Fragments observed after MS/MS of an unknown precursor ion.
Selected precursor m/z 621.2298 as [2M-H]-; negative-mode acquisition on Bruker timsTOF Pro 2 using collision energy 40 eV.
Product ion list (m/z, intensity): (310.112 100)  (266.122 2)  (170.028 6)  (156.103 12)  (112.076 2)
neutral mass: 311.1191
precursor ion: C30H41N2O8S2-
fragments: 310.112 C15H20NO4S-; 170.028 C7H8NO2S-; 156.103 C8H14NO2-
formula: C15H21NO4S
rdbe: 6
groups: carboxylic acid, amide, thiophene
smiles: CC1CCC(CCC(=O)NC(CC(=O)O)c2cccs2)O1
